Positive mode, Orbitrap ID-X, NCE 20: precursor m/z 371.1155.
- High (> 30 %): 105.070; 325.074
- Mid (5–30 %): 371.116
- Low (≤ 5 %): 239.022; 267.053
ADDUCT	[M+H]+
FORMULA	C20H19ClN2O3
PRECURSOR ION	C20H20ClN2O3+
CLASS	Quinolones and derivatives
SMILES	CCOC(=O)c1c(NCc2ccc(C)cc2)c2ccc(Cl)cc2[nH]c1=O
NAME	ETHYL 7-CHLORO-4-{[(4-METHYLPHENYL)METHYL]AMINO}-2-OXO-1,2-DIHYDROQUINOLINE-3-CARBOXYLATE
